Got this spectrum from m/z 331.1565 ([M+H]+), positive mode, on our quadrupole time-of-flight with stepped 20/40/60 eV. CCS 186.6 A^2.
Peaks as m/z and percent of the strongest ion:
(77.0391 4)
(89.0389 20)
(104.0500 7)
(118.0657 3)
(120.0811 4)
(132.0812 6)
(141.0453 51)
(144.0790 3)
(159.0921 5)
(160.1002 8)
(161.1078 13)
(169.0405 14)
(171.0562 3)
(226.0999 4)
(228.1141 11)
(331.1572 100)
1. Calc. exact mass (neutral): 330.1481
2. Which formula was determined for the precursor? C20H19N4O+
3. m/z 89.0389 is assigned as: C7H5+
4. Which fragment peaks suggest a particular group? 77.0391 = phenyl
5. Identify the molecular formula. C20H18N4O
6. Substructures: aniline nitrogen; nitrile; benzene ring; piperazine
7. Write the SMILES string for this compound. N#Cc1nc(-c2ccccc2)oc1N1CCN(c2ccccc2)CC1
